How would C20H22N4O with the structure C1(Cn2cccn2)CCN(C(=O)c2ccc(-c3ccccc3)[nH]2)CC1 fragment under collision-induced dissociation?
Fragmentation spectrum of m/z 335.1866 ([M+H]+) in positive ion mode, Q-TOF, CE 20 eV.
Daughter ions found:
[98.0976, 132][C6H12N+] [166.1348, 1000][C9H16N3+] [170.0610, 354][C11H8NO+] [192.1141, 440][C10H14N3O+] [335.1875, 104][C20H23N4O+]
